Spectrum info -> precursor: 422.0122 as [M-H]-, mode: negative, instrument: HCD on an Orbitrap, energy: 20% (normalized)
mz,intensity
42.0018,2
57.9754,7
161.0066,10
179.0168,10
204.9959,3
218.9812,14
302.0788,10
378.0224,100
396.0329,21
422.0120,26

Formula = C19H12F3NO3S2
Smiles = O=C(O)c1ccc(C=C2SC(=S)N(Cc3cccc(C(F)(F)F)c3)C2=O)cc1
Name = CY-09
